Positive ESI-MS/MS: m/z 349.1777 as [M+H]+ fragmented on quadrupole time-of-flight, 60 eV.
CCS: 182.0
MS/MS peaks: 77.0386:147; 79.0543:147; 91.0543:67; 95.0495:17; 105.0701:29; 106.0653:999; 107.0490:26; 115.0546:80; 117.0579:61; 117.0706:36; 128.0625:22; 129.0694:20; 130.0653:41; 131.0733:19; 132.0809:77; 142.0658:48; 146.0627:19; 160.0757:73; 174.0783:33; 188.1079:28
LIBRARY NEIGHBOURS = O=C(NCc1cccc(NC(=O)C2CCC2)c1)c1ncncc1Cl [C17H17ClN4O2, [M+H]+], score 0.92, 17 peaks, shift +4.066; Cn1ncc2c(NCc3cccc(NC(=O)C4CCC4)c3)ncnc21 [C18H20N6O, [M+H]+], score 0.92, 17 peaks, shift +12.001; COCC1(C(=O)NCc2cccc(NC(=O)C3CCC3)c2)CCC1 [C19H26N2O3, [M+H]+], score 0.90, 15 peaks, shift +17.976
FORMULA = C19H20N6O
SMILES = O=C(Nc1cccc(CNc2cncc(-n3cccn3)n2)c1)C1CCC1
